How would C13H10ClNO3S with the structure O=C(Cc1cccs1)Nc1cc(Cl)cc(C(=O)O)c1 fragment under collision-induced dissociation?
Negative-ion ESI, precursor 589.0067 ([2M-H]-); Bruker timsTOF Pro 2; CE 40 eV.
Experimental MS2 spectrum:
293.9992 999 C13H9ClNO3S-
250.0092 648 C12H9ClNOS-
214.0331 141 C12H8NOS-
195.9806 65 C8H3ClNO3-
CCS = 238.0
